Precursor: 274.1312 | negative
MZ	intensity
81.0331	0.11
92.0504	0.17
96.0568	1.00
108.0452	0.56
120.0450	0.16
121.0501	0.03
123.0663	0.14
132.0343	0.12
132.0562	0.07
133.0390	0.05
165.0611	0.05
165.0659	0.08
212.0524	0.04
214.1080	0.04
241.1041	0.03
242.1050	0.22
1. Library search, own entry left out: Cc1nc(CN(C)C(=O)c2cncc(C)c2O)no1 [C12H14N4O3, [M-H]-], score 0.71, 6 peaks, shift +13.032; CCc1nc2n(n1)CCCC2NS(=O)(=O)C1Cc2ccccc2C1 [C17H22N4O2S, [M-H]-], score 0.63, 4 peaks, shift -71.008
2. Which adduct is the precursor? [M-H]-
3. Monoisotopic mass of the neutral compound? 275.1382
4. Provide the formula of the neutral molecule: C13H17N5O2
5. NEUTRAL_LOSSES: CH4O (methanol) to 242.1050
6. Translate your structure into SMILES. CCc1nc(CNC(=O)c2ccc(C)nc2OC)n[nH]1
7. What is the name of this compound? N-[(5-ethyl-1H-1,2,4-triazol-3-yl)methyl]-2-methoxy-6-methylpyridine-3-carboxamide
8. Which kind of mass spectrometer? Bruker timsTOF Pro 2
9. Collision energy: 40 eV
10. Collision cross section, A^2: 171.7
